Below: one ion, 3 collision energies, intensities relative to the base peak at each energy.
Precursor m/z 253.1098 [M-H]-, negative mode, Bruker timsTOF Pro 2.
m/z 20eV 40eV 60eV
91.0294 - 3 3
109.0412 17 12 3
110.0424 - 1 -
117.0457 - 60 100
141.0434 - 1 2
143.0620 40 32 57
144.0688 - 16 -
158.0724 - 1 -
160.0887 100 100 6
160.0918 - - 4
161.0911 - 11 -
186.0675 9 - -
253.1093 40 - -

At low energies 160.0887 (C9H10N3-) dominates the spectrum; 117.0457 (C7H5N2-) does so at high energies.
FRAGMENTS: 160.0887 C9H10N3-; 144.0688 C9H8N2-; 143.0620 C9H7N2-; 117.0457 C7H5N2-; 109.0412 C5H5N2O-
FORMULA: C14H14N4O
SMILES: CC(NC(=O)c1ccc[nH]1)c1nc2ccccc2[nH]1
NAME: N-[1-(1H-1,3-benzodiazol-2-yl)ethyl]-1H-pyrrole-2-carboxamide
